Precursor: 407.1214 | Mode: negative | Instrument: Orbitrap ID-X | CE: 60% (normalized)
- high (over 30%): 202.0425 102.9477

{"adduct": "[M+HCOO]-", "neutral_mass": "362.1235", "formula": "C17H22N4OS2", "smiles": "Nc1nc(SCC(=O)N2CCCCC2)nc2sc3c(c12)CCCC3"}
